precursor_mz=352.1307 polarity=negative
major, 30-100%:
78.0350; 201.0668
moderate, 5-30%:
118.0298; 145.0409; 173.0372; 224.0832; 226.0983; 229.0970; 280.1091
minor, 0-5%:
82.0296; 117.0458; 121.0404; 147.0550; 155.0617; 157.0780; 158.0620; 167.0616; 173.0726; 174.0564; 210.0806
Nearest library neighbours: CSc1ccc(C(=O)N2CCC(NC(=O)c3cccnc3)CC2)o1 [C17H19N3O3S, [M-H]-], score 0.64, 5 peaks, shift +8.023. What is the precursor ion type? [M-H]-. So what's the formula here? C19H19N3O4. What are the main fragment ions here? 229.0970 C13H13N2O2-, 226.0983 C13H12N3O-, 224.0832 C13H10N3O-, 201.0668 C11H9N2O2-, 173.0372 C9H5N2O2-, 145.0409 C8H5N2O-, 118.0298 C7H4NO-, 78.0350 C5H4N-. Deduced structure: O=C(Nc1cccc(CNC(=O)C2(C(=O)O)CCC2)c1)c1ccncc1. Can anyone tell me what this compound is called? 1-({[3-(pyridine-4-amido)phenyl]methyl}carbamoyl)cyclobutane-1-carboxylic acid. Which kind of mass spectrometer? Bruker timsTOF Pro 2. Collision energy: 60 eV. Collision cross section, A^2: 182.2.
